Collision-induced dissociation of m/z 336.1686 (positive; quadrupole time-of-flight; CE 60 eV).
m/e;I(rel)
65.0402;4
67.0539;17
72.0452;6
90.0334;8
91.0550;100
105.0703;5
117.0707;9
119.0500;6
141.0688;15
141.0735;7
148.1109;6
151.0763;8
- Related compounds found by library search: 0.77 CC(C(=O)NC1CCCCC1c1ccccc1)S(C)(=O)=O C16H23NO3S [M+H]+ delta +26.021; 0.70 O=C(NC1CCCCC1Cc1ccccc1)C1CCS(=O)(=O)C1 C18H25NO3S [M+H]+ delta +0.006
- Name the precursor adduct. [M+Na]+
- Monoisotopic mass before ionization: 313.1790
- What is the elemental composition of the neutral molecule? C18H23N3O2
- Give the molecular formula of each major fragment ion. 117.0707 C9H9+, 91.0550 C7H7+, 90.0334 C6H4N+
- Which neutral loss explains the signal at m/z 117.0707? C9H14N3NaO2
- Functional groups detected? amide; benzene ring; pyrazole
- Propose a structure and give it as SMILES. Cc1ccc2c(c1)OC(C)CN2C(=O)c1cc(CC(C)C)n[nH]1
